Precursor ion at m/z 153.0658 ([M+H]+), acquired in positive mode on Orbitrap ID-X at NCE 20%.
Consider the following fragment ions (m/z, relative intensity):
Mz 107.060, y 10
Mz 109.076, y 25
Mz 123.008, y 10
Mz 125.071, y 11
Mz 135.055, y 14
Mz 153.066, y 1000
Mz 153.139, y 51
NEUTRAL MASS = 152.0586
FORMULA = C7H8N2O2
SMILES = Cc1cc(C(=O)O)c(C)nn1
NAME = 3,6-dimethylpyridazine-4-carboxylic acid
